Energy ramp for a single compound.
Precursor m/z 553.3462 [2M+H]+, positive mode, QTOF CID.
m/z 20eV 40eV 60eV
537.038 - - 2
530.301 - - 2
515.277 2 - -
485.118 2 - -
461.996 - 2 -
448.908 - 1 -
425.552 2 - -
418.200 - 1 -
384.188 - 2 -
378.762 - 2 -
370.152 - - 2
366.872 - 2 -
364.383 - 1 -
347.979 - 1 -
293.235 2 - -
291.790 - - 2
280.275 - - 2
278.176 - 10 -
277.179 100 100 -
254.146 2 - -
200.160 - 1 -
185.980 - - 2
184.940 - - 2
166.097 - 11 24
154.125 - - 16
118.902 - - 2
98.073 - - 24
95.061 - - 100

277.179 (C13H21N6O+) rules the low-energy spectrum, and 95.061 (C5H7N2+) rules the high-energy one.
MolecularFormula:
C13H20N6O
Identify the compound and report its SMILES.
Cc1cc(NC(=O)NCCc2cn[nH]c2)nn1C(C)C
